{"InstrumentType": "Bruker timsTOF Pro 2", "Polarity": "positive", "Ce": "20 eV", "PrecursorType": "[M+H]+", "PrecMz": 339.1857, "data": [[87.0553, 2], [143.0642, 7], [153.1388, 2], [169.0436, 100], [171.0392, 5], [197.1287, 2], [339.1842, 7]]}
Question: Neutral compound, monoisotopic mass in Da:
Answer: 338.1776
Question: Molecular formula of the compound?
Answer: C16H26N4O2S
Question: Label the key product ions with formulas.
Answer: 169.0436 C7H9N2OS+; 143.0642 C6H11N2S+
Question: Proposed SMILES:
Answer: CCNc1nc(C)c(C(=O)NCCNC(=O)CC2CCCC2)s1
